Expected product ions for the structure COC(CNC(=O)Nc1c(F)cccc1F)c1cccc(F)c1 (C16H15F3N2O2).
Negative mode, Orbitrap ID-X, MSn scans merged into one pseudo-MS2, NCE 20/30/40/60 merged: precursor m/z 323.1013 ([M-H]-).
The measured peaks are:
#mass	Int.	assignment
323.1001	3	C16H14F3N2O2-
151.0312	6	C7H4FN2O-
136.0566	12	C8H7FN-
128.0315	100	C6H4F2N-
109.0459	3	C7H6F-
108.0255	7	C6H3FN-
88.0192	37	C6H2N-
50.0035	3
